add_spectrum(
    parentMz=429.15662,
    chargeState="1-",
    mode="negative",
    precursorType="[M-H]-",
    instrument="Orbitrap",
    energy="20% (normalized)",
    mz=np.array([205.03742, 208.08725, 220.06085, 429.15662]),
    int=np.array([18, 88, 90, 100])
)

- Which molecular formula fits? C24H22N4O4
- Structure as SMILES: COc1ccc(C(=O)NCC(=O)Nc2ccc(-n3cnc4ccccc43)cc2)cc1OC
